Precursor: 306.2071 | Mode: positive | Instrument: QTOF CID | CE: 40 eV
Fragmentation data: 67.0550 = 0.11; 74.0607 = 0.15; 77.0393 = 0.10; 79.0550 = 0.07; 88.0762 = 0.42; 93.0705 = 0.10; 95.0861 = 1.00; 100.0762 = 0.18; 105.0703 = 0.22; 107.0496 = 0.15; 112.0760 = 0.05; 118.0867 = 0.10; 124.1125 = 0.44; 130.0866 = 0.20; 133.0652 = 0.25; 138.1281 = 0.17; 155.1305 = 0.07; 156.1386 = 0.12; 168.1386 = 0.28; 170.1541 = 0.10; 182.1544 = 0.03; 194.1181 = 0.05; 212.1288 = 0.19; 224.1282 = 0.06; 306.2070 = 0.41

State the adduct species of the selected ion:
[M+H]+
Elemental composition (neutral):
C18H27NO3
Structure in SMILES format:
OC(COc1ccccc1)CN1CCOC2(CCCCC2)C1
